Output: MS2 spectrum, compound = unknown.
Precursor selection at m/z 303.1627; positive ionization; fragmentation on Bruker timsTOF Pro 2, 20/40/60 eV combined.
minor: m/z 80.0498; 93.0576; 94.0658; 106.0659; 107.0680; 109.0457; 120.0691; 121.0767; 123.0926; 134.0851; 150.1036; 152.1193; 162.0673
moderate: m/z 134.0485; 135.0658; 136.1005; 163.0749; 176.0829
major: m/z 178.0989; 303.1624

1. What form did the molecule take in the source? [M+H]+
2. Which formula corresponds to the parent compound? C16H19FN4O
3. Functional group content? urea, benzene ring, pyridine, aryl fluoride
4. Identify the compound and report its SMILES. CN(C)c1cc(CNC(=O)NCc2ccccc2F)ccn1
